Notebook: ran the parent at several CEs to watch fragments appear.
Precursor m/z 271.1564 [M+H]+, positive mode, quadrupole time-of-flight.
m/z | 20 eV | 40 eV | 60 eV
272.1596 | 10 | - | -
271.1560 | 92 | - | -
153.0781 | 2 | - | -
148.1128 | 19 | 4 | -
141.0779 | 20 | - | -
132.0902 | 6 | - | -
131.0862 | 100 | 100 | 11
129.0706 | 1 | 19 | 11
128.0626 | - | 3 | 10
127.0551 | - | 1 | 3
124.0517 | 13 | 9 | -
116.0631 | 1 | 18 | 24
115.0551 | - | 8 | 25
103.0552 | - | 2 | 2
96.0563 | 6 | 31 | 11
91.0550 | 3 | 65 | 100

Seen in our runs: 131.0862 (C10H11+) tops the low-energy scan, 91.0550 (C7H7+) tops the high-energy scan.
FRAGMENTS	148.1128 C10H14N+, 141.0779 C5H9N4O+, 131.0862 C10H11+, 129.0706 C10H9+, 124.0517 C5H6N3O+, 116.0631 C9H8+, 115.0551 C9H7+, 96.0563 C4H6N3+
FORMULA	C15H18N4O
SMILES	CCC1c2ccccc2CN1C(=O)Cc1nc(C)n[nH]1
